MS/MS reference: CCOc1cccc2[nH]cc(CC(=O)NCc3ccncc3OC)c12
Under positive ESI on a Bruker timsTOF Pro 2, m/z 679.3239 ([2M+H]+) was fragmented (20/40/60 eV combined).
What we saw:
- large (over 30%): 340.1663 [C19H22N3O3+]
- medium (5 to 30%): 139.0868 [C7H11N2O+], 174.0916 [C11H12NO+]
